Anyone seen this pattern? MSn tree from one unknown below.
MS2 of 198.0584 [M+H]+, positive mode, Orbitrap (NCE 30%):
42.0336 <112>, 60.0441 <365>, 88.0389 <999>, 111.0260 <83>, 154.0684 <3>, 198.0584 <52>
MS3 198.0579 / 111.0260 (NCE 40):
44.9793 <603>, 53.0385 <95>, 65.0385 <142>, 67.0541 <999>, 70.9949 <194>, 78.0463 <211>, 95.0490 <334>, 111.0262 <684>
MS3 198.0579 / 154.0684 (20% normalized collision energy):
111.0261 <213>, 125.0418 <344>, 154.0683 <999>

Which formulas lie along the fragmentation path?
C9H12NO2S+, minus C3H5NO2 gives C6H7S+
C9H12NO2S+, minus CO2 gives C8H12NS+
Formula: C9H11NO2S. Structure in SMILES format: O=C(O)CN1CCc2sccc2C1.
